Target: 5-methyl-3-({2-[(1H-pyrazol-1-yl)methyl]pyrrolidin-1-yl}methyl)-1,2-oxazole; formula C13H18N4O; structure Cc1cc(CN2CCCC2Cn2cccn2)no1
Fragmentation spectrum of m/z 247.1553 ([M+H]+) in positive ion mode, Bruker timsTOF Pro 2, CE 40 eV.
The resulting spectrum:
{"peakList": [[68.0506, 20], [80.0505, 27], [81.0582, 26], [82.0663, 110], [84.0816, 42], [94.0662, 47], [96.0455, 43], [96.0817, 999], [110.0607, 22], [125.0721, 46], [135.0924, 28], [179.1191, 71]]}
Collision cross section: 153.6
